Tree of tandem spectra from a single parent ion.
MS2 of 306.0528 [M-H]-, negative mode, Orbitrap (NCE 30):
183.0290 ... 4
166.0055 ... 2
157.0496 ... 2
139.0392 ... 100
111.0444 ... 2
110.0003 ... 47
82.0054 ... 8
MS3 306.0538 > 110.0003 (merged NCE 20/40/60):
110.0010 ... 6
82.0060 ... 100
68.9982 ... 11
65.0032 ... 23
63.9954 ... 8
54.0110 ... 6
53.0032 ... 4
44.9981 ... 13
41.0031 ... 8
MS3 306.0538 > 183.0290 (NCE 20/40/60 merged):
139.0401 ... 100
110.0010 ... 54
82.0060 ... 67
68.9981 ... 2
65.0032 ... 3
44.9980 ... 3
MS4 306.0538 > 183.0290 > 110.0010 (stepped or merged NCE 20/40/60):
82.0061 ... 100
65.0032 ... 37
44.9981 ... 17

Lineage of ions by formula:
C15H13ClNO4- -(C10H11ClNO)-> C5H2O3-
Formula	C15H14ClNO4
Smiles	C(=O)(NCc1ccccc1Cl)c1cc(=O)c(OCC)co1
